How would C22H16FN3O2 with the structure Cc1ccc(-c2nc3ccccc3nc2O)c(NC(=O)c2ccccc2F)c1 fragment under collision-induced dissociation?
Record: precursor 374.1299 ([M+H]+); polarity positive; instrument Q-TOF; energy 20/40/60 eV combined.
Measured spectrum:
75.0229  44
95.0293  245
123.0245  999
234.1029  81
235.0908  72
356.1191  145
374.1302  327
